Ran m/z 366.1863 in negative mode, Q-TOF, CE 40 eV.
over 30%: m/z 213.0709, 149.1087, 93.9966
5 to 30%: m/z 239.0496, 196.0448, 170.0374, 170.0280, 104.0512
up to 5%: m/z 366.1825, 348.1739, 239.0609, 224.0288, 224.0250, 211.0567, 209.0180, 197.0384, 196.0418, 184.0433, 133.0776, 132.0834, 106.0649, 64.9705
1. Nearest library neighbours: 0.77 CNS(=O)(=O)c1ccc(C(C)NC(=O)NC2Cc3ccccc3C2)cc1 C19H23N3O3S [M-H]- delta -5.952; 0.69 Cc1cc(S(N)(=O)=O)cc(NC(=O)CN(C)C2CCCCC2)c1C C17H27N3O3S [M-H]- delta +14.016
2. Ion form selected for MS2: [M-H]-
3. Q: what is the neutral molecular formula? C18H29N3O3S
4. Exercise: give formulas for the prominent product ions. 170.0280 C7H8NO2S-; 149.1087 C9H13N2-; 93.9966 CH4NO2S-
5. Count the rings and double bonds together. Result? 6
6. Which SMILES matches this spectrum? CNS(=O)(=O)c1cccc(C(C)NC(=O)NC2CCC(C)(C)CC2)c1
